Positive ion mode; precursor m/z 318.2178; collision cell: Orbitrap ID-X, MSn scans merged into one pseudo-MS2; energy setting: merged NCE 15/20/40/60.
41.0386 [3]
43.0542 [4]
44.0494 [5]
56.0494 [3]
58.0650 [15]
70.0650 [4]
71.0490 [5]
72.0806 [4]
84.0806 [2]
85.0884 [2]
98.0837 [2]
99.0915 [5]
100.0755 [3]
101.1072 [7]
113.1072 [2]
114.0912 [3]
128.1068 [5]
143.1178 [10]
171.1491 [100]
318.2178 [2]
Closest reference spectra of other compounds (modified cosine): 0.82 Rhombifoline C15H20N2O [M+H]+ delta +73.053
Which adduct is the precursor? [M+H]+
Which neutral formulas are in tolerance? C18H27N3O2 (+0.6 ppm), C11H27N9S (-1.5 ppm), C16H32NO3P (-4.6 ppm); 7 CHNOPSFCl formulas within 5 ppm
Composition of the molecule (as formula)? C18H27N3O2
Major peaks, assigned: 171.1491 C9H19N2O+, 143.1178 C7H15N2O+, 58.0650 C3H8N+
Which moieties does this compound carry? tertiary amine, urea, benzene ring
Translate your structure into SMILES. Cc1ccc(NC(=O)N2CCCN(C3CCOC3)CC2)cc1C
